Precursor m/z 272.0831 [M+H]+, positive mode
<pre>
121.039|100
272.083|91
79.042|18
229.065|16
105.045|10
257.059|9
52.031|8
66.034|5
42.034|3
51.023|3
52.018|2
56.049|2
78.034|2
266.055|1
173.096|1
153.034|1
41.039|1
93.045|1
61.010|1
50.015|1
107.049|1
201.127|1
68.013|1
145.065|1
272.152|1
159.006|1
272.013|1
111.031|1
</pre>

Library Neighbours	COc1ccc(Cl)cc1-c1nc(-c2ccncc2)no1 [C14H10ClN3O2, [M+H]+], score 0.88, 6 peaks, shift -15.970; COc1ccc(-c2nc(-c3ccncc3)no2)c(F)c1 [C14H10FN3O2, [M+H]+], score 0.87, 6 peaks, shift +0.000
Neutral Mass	271.0757
Formula	C14H10FN3O2
Fragments	257.059 C13H8FN3O2+; 79.042 C5H5N+
Groups	methoxy; benzene ring; pyridine; aryl fluoride
Smiles	COc1cccc(-c2nc(-c3ccncc3)no2)c1F
Instrument	Orbitrap ID-X, MSn scans merged into one pseudo-MS2
Collision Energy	merged NCE 20/40/45/60
